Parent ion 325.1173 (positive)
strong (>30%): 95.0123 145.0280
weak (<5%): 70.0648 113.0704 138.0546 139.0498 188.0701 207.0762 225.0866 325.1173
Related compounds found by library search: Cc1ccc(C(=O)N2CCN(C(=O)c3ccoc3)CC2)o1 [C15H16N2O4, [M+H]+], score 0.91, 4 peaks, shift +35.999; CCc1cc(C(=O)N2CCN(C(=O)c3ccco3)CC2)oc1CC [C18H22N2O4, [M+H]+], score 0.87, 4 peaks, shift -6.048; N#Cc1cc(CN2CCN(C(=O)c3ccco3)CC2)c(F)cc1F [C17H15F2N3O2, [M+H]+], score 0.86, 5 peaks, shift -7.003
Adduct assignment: [M+H]+
Molecular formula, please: C18H16N2O4
Best-matching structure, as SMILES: o1c(C(=O)N2CCN(C(=O)c3ccco3)CC2)cc2ccccc12
MS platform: Orbitrap ID-X
Which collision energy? NCE 30
